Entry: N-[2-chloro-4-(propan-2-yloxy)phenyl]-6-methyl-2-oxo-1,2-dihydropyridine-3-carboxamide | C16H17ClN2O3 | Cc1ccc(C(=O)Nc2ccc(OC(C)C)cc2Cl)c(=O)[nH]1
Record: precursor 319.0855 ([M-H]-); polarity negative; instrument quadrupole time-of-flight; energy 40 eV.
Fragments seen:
140.998;1.00
240.053;0.13
276.030;0.07
